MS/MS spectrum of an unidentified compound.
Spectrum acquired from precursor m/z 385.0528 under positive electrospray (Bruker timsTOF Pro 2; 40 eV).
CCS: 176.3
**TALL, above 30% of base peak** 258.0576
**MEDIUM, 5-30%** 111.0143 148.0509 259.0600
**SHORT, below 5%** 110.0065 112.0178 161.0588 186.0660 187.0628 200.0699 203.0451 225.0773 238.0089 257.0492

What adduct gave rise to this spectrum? [M+H]+
What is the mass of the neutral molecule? 384.0448
Give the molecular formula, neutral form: C18H13ClN4O2S
Note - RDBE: 14
Anyone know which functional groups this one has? benzene ring, pyridine, thiazole, pyrimidine, aryl chloride
Identify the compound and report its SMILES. c1nccc2c(=O)n(Cc3csc(COc4ccc(Cl)cc4)n3)cnc12
